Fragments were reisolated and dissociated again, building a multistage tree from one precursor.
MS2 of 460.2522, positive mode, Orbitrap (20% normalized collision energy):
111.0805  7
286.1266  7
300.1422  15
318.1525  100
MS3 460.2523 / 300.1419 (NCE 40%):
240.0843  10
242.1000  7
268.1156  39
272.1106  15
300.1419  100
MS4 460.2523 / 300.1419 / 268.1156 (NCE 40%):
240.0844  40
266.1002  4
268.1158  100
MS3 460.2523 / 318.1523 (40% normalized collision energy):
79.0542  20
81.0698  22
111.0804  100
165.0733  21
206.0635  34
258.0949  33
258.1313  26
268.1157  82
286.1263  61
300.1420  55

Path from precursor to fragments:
C26H38NO4S+, minus C8H16O3 gives C18H22NOS+, minus CH4O gives C17H18NS+
C26H38NO4S+, minus C8H14O2 gives C18H24NO2S+
1. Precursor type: [M+H]+
2. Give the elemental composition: C26H37NO4S
3. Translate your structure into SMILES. COC1CCC(N(C(=O)C2CCC(C)CC2)c2cc(C3=CCCCC3)sc2C(=O)O)CC1
